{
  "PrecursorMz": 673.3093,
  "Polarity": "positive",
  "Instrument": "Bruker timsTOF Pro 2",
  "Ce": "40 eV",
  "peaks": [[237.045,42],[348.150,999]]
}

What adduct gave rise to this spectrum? [2M+Na]+
Neutral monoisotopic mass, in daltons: 325.1602
Assigned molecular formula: C16H21F2N3O2
Degrees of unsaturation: 7
